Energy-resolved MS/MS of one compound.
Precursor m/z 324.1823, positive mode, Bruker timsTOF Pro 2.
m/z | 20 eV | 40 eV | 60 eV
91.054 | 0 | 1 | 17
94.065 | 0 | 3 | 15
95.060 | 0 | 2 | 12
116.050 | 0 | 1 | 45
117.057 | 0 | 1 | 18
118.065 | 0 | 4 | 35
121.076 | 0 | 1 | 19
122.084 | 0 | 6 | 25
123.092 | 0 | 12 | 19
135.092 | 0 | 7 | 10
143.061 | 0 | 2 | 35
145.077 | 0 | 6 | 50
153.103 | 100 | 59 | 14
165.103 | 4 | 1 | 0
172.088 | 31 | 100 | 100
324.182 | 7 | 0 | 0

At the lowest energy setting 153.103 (C8H13N2O+) is the base peak; at the highest, 172.088 (C10H10N3+) is.
Determine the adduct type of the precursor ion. [M+H]+
Product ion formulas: 172.088 C10H10N3+, 153.103 C8H13N2O+, 145.077 C9H9N2+, 143.061 C9H7N2+, 123.092 C7H11N2+, 122.084 C7H10N2+, 121.076 C7H9N2+, 118.065 C8H8N+
Based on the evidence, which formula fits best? C18H21N5O
Molecular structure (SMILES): Cn1nccc1C1OCCC1CNc1nc2c(cc1C#N)CCC2
